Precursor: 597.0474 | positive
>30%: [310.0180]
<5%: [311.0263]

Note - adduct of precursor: [2M+Na]+
Give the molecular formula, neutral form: C11H13NO4S2
Formula, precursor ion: C22H26N2NaO8S4+
What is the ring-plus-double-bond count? 6
Which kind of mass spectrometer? Bruker timsTOF Pro 2
CE: 20 eV
CCS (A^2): 217.0
